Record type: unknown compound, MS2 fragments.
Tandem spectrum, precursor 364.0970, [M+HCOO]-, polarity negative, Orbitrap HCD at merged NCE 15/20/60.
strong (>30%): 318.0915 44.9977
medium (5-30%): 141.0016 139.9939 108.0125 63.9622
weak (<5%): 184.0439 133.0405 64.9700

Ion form [M+HCOO]-; neutral M computed as 364.0970 - 44.9982 = 319.0988.
formula_candidates=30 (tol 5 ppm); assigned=C15H17N3O3S; error=-0.8 ppm; rdbe=9
Here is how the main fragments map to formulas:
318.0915 C15H16N3O3S-, loss of formic acid from the adduct (CH2O2)
141.0016 C6H5O2S-, loss of C10H13N3O3
139.9939 C6H4O2S-, loss of C10H14N3O3
133.0405 C7H5N2O-, loss of C9H13NO4S
108.0125 C2H6NO2S-, loss of C14H12N2O3
63.9622 O2S-, loss of C16H18N3O3
Correct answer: CN(C)S(=O)(=O)c1ccc(C(=O)NCc2ccccn2)cc1 with formula C15H17N3O3S
